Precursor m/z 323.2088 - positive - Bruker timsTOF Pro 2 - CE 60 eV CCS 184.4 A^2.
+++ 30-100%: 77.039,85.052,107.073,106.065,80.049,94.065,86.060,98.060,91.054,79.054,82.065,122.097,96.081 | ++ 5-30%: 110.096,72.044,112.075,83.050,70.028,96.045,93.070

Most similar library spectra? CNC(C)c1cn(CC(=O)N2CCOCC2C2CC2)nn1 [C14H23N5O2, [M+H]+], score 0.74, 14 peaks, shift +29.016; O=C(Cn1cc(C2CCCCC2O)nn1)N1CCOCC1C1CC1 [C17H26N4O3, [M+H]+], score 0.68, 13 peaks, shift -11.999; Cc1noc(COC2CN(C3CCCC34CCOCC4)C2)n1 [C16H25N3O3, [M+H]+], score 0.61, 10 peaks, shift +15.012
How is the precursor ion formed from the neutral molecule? [M+H]+
Proposed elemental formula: C16H26N4O3
Give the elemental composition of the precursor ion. C16H27N4O3+
Which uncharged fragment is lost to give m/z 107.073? C9H18N3O3
Which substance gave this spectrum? 1-(3-cyclopropylmorpholin-4-yl)-2-[4-(2-hydroxy-3-methylbutyl)-1H-1,2,3-triazol-1-yl]ethan-1-one
Give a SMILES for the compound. C1(C2CC2)COCCN1C(=O)Cn1cc(CC(O)C(C)C)nn1
